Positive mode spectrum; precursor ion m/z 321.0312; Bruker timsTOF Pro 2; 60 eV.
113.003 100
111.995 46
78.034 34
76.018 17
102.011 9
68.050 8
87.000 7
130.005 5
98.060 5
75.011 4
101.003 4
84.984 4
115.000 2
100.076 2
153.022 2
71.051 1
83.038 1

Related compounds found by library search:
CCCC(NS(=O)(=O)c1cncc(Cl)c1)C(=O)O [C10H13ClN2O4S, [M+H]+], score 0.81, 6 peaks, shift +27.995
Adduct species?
[M+H]+
Mass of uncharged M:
320.0234
Formula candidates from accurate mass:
C11H13ClN2O5S (+1.7 ppm), C10H15Cl2FO6 (+3.0 ppm), C14H18Cl2S2 (+3.8 ppm), C8H8F4N2O7 (-8.9 ppm); 99 CHNOPSFCl formulas within 10 ppm
Formula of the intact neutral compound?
C11H13ClN2O5S
PRECURSOR_FORMULA:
C11H14ClN2O5S+
MS2 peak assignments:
111.995 C5H3ClN+; 98.060 C5H8NO+; 78.034 C5H4N+; 76.018 C5H2N+; 75.011 C5HN+; 68.050 C4H6N+
How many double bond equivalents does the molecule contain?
6
What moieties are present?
carboxylic acid; methoxy; sulfonamide; pyridine; pyrrolidine; aryl chloride
Structure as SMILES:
COC1CC(C(=O)O)N(S(=O)(=O)c2cncc(Cl)c2)C1
